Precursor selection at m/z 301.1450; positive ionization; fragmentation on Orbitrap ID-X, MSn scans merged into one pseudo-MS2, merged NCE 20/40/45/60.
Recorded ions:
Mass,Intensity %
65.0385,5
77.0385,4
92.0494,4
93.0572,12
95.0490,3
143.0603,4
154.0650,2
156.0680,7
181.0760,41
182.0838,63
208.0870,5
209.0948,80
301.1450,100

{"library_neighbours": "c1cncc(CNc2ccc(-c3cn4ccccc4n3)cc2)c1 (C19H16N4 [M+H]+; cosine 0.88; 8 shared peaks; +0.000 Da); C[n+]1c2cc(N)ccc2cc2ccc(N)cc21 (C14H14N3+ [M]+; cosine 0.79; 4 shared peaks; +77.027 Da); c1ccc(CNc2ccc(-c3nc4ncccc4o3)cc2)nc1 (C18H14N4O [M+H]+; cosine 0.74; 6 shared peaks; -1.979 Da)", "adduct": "[M+H]+", "formula": "C19H16N4", "fragments": "209.0948 C13H11N3+; 182.0838 C12H10N2+; 181.0760 C12H9N2+", "smiles": "c1cncc(CNc2cccc(-c3nc4ccccc4[nH]3)c2)c1", "name": "3-(1H-benzimidazol-2-yl)-N-(3-pyridinylmethyl)aniline"}
